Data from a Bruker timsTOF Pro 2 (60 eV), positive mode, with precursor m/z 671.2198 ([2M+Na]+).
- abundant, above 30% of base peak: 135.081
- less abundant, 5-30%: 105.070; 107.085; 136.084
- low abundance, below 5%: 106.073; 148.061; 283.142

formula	C15H20N2O4S
groups	sulfone; methoxy; benzene ring
smiles	COc1ccc(C)cc1CS(=O)(=O)Cc1nnc(C(C)C)o1
name	2-{[(2-methoxy-5-methylphenyl)methanesulfonyl]methyl}-5-(propan-2-yl)-1,3,4-oxadiazole
